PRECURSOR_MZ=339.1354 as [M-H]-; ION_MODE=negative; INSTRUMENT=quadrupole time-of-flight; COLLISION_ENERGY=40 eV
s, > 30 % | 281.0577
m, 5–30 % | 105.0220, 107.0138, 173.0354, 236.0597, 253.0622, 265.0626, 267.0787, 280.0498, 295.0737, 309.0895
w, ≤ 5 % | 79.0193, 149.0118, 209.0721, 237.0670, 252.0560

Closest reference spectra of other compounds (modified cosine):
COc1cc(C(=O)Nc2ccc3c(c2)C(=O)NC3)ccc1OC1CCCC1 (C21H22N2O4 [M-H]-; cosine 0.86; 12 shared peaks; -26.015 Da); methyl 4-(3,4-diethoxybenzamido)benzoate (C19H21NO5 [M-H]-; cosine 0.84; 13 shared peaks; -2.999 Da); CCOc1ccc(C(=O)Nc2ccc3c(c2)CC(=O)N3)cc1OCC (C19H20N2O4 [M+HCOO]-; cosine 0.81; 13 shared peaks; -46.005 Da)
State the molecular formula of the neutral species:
C19H20N2O4
Substructure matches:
amide, lactam, benzene ring
Deduced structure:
CCOc1ccc(C(=O)Nc2ccc3c(c2)C(=O)NC3)cc1OCC
